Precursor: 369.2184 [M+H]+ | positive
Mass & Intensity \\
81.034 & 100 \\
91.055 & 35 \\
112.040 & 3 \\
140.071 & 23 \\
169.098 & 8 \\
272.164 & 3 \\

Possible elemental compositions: C20H33O4P (-1.4 ppm), C22H28N2O3 (+3.1 ppm), C19H32ClF3O (+4.7 ppm), C15H33N2O6P (+9.5 ppm); 45 CHNOPSFCl formulas within 10 ppm
Assigned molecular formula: C22H28N2O3
Notable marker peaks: 91.055 = benzyl/tropylium
Connectivity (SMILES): CCC(Cc1ccccc1)N(CC)C(=O)C1CC(=O)N(Cc2ccco2)C1
Instrument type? Bruker timsTOF Pro 2
Collision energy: 40 eV
Collision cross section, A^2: 185.2
